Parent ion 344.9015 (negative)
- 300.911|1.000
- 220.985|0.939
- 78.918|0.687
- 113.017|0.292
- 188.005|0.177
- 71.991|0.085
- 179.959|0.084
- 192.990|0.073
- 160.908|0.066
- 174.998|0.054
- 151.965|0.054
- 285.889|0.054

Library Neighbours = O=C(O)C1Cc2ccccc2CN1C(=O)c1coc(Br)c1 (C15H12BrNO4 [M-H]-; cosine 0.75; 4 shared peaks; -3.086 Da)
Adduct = [M-H]-
Neutral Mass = 345.9081
Formula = C10H7BrN2O3S2
Precursor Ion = C10H6BrN2O3S2-
Fragments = 300.911 C9H6BrN2OS2-; 220.985 C9H5N2OS2-; 192.990 C8H5N2S2-; 113.017 C4H5N2S-; 78.918 Br-
Smiles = O=C(O)c1csc(CNC(=O)c2ccc(Br)s2)n1
Instrument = Bruker timsTOF Pro 2
Collision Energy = 20/40/60 eV combined
Ccs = 164.4
